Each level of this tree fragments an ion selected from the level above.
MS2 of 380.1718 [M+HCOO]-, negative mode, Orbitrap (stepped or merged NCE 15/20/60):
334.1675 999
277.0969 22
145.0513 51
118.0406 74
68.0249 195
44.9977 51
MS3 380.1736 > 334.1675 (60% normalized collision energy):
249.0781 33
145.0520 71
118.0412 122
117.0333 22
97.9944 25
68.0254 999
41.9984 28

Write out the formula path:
C20H22N5O3- -(CH2O2)-> C19H20N5O-
- Chemical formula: C19H21N5O
- 2D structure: CC(C)(C)C(NC(=O)c1ccnc(-n2cncn2)c1)c1ccccc1
